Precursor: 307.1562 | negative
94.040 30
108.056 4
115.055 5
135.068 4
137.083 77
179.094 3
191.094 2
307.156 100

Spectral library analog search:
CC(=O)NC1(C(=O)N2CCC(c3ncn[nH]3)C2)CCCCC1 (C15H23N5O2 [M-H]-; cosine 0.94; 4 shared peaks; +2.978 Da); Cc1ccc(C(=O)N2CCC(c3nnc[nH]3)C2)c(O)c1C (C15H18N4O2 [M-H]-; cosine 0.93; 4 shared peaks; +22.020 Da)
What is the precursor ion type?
[M-H]-
Formulas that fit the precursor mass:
C8H18F2N10O (+0.5 ppm), C18H20N4O (-0.8 ppm), C10H22ClFN8 (-1.7 ppm), C8H21FN10S (-6.7 ppm); 23 CHNOPSFCl formulas within 10 ppm
Which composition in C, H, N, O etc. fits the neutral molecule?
C18H20N4O
Loss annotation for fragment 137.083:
C12H10O
Substructures:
amide, benzene ring, pyrrolidine
Compound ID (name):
3-[1-({2',3'-dihydrospiro[cyclopropane-1,1'-inden]-3-yl}carbonyl)pyrrolidin-3-yl]-4H-1,2,4-triazole
In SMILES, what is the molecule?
C1CC2(CC2C(=O)N2CCC(c3nnc[nH]3)C2)c2ccccc21
Instrument:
Bruker timsTOF Pro 2
Collision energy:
20/40/60 eV combined
Collision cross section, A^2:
196.3
